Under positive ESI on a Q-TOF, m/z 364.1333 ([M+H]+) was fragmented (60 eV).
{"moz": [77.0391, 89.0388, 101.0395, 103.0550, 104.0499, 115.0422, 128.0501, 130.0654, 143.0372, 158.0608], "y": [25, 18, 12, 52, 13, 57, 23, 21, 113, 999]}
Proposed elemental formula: C17H21N3O4S
Elemental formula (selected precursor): C17H22N3O4S+
Label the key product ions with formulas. 158.0608 C10H8NO+, 115.0422 C8H5N+
What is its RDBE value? 9
Canonical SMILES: COc1ccc2nc(C(=O)N3CCC(NS(C)(=O)=O)CC3)ccc2c1
